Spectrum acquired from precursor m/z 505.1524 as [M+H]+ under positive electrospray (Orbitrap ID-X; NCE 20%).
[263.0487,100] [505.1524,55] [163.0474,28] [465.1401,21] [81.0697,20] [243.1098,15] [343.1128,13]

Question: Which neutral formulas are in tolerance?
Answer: C19H27ClFN6O5P (-0.4 ppm), C24H23F3N4O3S (+1.6 ppm), C28H26FN2O2PS (+2.9 ppm), C18H26ClFN8O4S (-3.8 ppm); 236 CHNOPSFCl formulas within 5 ppm
Question: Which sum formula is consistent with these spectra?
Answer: C24H23F3N4O3S
Question: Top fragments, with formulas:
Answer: 465.1401 C24H22FN4O3S+; 263.0487 C12H11N2O3S+; 243.1098 C12H14F3N2+; 163.0474 C6H6F3N2+; 81.0697 C6H9+
Question: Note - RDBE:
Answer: 14
Question: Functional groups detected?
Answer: amide; sulfone; benzene ring; pyridine; trifluoromethyl
Question: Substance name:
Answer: CCR6 inhibitor 1
Question: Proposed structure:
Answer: NC(=O)c1cc(-c2ccc(S(=O)(=O)C3CCC(Nc4ccc(C(F)(F)F)cn4)CC3)cc2)ccn1
